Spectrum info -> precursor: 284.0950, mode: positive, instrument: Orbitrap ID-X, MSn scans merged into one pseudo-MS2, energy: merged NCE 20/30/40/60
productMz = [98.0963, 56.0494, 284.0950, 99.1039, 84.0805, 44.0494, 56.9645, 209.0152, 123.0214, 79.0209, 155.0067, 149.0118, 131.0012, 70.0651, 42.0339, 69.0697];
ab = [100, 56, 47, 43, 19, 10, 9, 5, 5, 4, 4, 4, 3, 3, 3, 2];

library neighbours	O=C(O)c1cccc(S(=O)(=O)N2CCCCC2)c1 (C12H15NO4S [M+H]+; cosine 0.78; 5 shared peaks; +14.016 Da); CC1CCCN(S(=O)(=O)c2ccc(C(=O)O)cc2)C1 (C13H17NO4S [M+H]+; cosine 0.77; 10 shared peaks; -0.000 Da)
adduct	[M+H]+
formula	C13H17NO4S
precursor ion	C13H18NO4S+
name	4-[(4-methylpiperidin-1-yl)sulfonyl]benzoic acid
smiles	CC1CCN(S(=O)(=O)c2ccc(C(=O)O)cc2)CC1
